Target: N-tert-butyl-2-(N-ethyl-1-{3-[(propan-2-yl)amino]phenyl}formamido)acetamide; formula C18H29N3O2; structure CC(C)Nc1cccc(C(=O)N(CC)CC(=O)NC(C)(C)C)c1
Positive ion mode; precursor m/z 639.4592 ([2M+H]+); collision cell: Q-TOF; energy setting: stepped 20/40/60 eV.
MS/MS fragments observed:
[148.1117(10) "C10H14N+"; 162.0912(56) "C10H12NO+"; 219.1493(10) "C13H19N2O+"; 247.1435(100) "C14H19N2O2+"; 320.2346(47) "C18H30N3O2+"]
CCS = 257.1
